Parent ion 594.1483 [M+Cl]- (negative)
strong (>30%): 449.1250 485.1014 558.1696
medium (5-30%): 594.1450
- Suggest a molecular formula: C30H27ClFN5O3
- Which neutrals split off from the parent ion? ClH (hydrogen chloride) to 558.1696
- functional_groups: secondary amine, aniline nitrogen, benzene ring, morpholine, pyrimidine, aryl fluoride, aryl chloride
- Title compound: Epertinib
- Write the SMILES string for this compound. c12ccc(C(C#CC)=NOCC3COCCN3)cc1c(Nc1ccc(OCc3cccc(F)c3)c(Cl)c1)ncn2
- Instrument: Orbitrap ID-X
- Collision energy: NCE 15
